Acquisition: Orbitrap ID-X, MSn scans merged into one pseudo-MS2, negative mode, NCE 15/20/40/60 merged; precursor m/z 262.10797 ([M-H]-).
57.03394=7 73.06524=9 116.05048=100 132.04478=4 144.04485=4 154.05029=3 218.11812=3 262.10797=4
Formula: C14H17NO4
Rdbe: 7
Groups: carboxylic acid; carbamate; benzene ring
Smiles: c1cccc2c1C(C(=O)O)N(C(=O)OC(C)(C)C)C2
